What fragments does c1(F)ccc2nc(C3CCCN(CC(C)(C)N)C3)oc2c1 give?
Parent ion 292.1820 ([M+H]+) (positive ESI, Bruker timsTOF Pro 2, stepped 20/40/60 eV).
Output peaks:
# abundant (above 30% of base peak)
98.0968 275.1563 292.1826
# less abundant (5-30%)
138.1282 150.0356 164.0512 192.0823 221.1092
# low abundance (below 5%)
190.0667 204.0821
CCS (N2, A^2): 166.2
